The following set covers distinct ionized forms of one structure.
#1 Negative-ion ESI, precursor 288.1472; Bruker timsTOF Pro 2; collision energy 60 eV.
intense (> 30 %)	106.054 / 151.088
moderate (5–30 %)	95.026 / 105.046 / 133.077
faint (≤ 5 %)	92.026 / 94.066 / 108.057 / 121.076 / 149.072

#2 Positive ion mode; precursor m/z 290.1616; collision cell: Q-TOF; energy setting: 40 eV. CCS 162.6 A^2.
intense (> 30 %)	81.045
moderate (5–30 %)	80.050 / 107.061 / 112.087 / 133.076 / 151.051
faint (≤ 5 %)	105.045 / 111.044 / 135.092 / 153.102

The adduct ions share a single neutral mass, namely 289.1545 from 288.1472 as [M-H]-; 289.1543 from 290.1616 as [M+H]+.
{"formula": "C14H19N5O2", "fragments": "from the [M-H]- precursor, 151.088 C8H11N2O-, 133.077 C8H9N2-, 106.054 C6H6N2-, 105.046 C6H5N2-, 95.026 C4H3N2O-", "name": "(2R,3R)-N-methyl-N-[(1H-pyrazol-3-yl)methyl]-2-(1H-pyrazol-4-yl)oxane-3-carboxamide", "smiles": "C1COC(c2cn[nH]c2)C(C(=O)N(C)Cc2cc[nH]n2)C1"}
